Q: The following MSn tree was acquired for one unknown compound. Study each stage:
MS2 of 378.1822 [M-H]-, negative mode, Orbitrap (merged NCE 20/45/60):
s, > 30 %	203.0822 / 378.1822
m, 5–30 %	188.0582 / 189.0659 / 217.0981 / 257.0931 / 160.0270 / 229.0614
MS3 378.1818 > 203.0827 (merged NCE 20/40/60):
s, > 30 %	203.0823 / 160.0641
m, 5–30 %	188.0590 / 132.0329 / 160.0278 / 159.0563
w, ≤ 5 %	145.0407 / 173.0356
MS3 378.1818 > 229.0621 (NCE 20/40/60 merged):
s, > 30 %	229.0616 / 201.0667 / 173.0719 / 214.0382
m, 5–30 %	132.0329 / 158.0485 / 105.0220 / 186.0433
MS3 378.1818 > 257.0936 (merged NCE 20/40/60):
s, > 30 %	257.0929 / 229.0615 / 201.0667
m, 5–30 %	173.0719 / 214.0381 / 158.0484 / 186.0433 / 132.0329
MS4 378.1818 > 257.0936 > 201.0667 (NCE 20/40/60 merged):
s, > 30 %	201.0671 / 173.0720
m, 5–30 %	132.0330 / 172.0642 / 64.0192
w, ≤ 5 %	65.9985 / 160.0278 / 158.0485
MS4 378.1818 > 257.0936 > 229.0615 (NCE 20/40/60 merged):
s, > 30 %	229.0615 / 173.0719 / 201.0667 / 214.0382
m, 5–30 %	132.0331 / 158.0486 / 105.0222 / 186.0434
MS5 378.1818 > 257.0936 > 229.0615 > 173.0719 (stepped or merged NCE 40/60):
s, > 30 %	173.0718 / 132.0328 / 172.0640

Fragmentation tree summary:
C22H24N3O3- -(C11H13NO)-> C11H11N2O2-
C22H24N3O3- -(C10H15N)-> C12H9N2O3-
C22H24N3O3- -(C8H11N)-> C14H13N2O3- -(C3H4O)-> C11H9N2O2-
C22H24N3O3- -(C8H11N)-> C14H13N2O3- -(C2H4)-> C12H9N2O3- -(C2O2)-> C10H9N2O-
Question: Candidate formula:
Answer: C22H25N3O3
Question: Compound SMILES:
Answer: CCc1ccc(NC(=O)Cn2c(C(C)C)nc3cc4c(cc32)OCCO4)cc1
